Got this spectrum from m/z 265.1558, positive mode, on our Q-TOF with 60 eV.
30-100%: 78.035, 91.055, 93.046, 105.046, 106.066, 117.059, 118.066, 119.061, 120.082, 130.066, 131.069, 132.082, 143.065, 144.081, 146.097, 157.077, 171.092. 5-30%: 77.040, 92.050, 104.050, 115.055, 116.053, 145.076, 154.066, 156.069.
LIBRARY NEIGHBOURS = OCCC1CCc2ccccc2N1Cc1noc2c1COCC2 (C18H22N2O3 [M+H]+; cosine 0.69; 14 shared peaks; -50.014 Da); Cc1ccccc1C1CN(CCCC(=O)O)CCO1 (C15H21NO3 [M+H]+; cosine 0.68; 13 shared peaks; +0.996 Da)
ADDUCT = [M+H]+
FORMULA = C14H20N2O3
FRAGMENTS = 171.092 C11H11N2+, 146.097 C10H12N+, 132.082 C9H10N+, 118.066 C8H8N+, 117.059 C8H7N+, 105.046 C6H5N2+, 91.055 C7H7+, 78.035 C5H4N+
NAME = 6-(4-methoxy-4-methylazepan-1-yl)pyridine-2-carboxylic acid
SMILES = COC1(C)CCCN(c2cccc(C(=O)O)n2)CC1
